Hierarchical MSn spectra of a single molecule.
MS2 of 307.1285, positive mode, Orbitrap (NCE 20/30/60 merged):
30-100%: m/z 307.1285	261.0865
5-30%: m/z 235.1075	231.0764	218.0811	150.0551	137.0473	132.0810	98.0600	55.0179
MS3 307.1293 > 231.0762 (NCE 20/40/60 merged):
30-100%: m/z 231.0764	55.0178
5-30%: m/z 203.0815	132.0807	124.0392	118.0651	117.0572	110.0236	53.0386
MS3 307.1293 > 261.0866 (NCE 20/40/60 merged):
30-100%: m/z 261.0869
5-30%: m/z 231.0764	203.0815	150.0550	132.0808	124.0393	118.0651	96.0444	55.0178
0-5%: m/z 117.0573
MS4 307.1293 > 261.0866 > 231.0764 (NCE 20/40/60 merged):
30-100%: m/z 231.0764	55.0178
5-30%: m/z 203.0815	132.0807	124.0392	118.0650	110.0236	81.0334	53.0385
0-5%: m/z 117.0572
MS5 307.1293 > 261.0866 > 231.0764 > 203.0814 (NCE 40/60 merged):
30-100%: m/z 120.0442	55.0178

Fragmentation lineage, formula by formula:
C15H19N2O5+ -(C3H8O2)-> C12H11N2O3+
C15H19N2O5+ -(C2H6O)-> C13H13N2O4+ -(CH2O)-> C12H11N2O3+ -(CO)-> C11H11N2O2+
Which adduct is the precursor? [M+H]+
Identify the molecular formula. C15H18N2O5
Can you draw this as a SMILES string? c1cc2c(cc1N1CC(CNC(=O)OCC)CC1=O)OCO2
